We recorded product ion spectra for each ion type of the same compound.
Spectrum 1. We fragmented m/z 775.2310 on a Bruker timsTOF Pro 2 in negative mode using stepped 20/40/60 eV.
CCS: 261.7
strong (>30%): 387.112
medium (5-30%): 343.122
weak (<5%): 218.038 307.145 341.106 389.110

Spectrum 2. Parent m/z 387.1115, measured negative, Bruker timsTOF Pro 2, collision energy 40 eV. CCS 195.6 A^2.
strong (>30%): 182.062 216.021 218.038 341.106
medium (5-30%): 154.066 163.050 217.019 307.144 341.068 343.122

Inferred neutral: 388.1191 from 775.2310 as [2M-H]-, 388.1188 from 387.1115 as [M-H]-
formula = C20H21ClN2O4
fragments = from the [M-H]- precursor, 343.122 C19H20ClN2O2-, 341.106 C19H18ClN2O2-, 218.038 C12H9ClNO-, 216.021 C12H7ClNO-, 182.062 C12H8NO-
name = 1-{1-[(2-chlorophenyl)methyl]-6-oxo-1,6-dihydropyridine-3-carbonyl}-6-methylpiperidine-3-carboxylic acid
smiles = CC1CCC(C(=O)O)CN1C(=O)c1ccc(=O)n(Cc2ccccc2Cl)c1
